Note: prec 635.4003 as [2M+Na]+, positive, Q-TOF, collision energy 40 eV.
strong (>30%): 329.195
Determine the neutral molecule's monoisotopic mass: 306.2056
Provide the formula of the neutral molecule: C16H26N4O2
What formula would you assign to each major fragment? 329.195 C16H26N4NaO2+
